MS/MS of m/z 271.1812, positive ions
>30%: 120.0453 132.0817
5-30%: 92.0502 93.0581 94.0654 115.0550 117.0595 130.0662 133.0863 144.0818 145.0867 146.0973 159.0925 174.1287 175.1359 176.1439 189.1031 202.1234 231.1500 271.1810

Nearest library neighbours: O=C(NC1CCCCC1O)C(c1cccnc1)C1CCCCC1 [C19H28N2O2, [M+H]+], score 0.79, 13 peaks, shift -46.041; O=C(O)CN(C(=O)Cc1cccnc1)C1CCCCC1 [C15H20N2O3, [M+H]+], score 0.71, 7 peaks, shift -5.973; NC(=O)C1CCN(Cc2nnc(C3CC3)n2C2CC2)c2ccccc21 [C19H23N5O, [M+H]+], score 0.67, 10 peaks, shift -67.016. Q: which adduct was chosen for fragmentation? [M+H]+. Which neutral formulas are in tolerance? C17H22N2O (+2.6 ppm), C7H20F2N8O (+4.1 ppm), C7H23FN8S (-4.1 ppm), C11H24F2N2O3 (-5.8 ppm); 11 CHNOPSFCl formulas within 10 ppm. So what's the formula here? C17H22N2O. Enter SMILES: N(CC#CC)C(=O)C(c1cccnc1)C1CCCCC1. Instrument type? Bruker timsTOF Pro 2. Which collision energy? 40 eV. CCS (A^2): 175.0.
